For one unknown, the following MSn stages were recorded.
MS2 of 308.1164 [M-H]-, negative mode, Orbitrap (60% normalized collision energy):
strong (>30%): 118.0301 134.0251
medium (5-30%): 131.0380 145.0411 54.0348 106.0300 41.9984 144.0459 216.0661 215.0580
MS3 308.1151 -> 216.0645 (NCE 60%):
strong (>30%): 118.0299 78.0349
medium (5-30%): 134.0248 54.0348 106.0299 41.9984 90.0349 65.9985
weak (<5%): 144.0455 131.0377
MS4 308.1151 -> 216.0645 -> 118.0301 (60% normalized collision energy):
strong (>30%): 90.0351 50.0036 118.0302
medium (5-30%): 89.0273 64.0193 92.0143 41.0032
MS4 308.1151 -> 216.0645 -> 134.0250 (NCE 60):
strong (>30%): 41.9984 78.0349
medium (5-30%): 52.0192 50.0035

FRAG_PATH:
C16H14N5O2- -(C6H6N)-> C10H8N4O2- -(C3H4N3O)-> C7H4NO-
C16H14N5O2- -(C6H6N)-> C10H8N4O2- -(C3H4N3)-> C7H4NO2-
Question: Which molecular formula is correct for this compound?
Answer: C16H15N5O2
Question: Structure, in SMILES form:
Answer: Cn1nncc1C(=O)Nc1ccc(OCc2ccncc2)cc1
